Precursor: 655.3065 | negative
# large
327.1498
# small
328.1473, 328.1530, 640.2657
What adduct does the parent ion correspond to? [2M-H]-. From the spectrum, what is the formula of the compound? C14H24N4O3S. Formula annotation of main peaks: 327.1498 C14H23N4O3S-. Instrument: Bruker timsTOF Pro 2. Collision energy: 20 eV. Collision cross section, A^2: 244.4.
